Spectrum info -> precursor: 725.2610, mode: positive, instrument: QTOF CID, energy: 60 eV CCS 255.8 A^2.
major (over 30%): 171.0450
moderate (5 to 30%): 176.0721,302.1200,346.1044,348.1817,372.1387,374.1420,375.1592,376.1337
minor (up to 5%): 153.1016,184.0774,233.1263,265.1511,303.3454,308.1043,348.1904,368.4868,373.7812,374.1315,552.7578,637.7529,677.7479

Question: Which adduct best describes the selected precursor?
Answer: [2M+H]+
Question: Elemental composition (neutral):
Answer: C21H18N2O4
Question: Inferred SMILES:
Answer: O=C(NCc1cccc(N2CCOC2=O)c1)c1cc2ccccc2cc1O
